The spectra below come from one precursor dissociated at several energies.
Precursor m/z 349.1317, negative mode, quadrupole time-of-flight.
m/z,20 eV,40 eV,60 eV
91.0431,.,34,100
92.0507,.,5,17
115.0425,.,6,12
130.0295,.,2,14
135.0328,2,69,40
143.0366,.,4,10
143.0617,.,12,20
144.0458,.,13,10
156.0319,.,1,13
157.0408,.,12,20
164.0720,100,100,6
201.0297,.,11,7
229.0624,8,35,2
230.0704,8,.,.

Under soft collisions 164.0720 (C9H10NO2-) leads; under hard collisions 91.0431 (C6H5N-) leads.
Question: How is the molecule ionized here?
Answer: [M-H]-
Question: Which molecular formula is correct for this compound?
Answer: C19H18N4O3
Question: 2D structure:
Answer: CCOC(=O)c1ccc(NC(=O)c2cn(Cc3ccccc3)nn2)cc1
